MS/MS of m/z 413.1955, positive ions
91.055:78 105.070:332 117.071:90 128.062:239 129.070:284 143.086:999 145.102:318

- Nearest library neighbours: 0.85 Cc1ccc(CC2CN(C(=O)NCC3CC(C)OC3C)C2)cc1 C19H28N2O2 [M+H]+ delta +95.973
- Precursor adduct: [M+Na]+
- Elemental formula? C23H26N4O2
- Groups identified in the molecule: urea; benzene ring
- SMILES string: Cc1ccc(CC2CN(C(=O)NCC(C)c3nc(-c4ccccc4)no3)C2)cc1
- MS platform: Bruker timsTOF Pro 2
- Energy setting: 60 eV
- Collision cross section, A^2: 201.4
